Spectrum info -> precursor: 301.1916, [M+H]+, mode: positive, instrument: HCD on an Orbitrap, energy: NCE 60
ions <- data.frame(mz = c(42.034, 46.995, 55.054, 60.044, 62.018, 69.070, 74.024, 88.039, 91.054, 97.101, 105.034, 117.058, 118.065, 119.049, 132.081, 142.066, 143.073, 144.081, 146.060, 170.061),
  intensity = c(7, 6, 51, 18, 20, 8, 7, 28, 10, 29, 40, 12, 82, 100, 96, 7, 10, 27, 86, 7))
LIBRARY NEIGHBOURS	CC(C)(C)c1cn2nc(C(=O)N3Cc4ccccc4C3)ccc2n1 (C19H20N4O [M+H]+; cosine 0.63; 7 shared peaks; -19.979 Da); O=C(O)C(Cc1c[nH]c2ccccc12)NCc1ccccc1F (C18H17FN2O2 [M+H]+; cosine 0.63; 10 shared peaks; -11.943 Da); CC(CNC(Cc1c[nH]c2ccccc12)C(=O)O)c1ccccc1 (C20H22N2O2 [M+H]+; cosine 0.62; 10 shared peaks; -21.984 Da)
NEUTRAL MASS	300.1838
FORMULA	C18H24N2O2
FRAGMENTS	132.081 C9H10N+; 118.065 C8H8N+; 55.054 C4H7+
SMILES	O=C(O)C(Cc1c[nH]c2ccccc12)NCC1CCCCC1
NAME	N-(cyclohexylmethyl)tryptophan
